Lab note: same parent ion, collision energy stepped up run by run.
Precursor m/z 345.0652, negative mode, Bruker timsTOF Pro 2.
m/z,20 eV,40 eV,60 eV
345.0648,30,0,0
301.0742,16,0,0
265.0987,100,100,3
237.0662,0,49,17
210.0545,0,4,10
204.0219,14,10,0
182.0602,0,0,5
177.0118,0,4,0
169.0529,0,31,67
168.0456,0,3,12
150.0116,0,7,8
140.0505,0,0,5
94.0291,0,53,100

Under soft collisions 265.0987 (C16H13N2O2-) leads; under hard collisions 94.0291 (C5H4NO-) leads.
Q: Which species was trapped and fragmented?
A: [M-H]-
Q: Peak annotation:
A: 301.0742 C16H14ClN2O2-; 265.0987 C16H13N2O2-; 237.0662 C14H9N2O2-; 204.0219 C11H7ClNO-; 168.0456 C11H6NO-; 94.0291 C5H4NO-
Q: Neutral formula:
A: C17H15ClN2O4
Q: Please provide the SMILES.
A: O=C(O)C1CCCN1C(=O)c1ccc(Oc2ccncc2)c(Cl)c1
Q: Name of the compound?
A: (2R)-1-[3-chloro-4-(pyridin-4-yloxy)benzoyl]pyrrolidine-2-carboxylic acid
